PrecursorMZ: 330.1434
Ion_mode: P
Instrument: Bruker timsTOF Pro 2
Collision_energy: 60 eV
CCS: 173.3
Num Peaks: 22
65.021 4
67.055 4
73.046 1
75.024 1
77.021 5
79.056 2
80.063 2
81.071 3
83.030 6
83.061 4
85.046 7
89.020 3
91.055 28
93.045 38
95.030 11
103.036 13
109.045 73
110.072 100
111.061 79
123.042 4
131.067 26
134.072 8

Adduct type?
[M+H]+
Top-ranked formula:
C15H18F3N3O2
Resolved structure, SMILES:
CC(=O)Nc1cccnc1NC(=O)C1CCCC(C(F)(F)F)C1
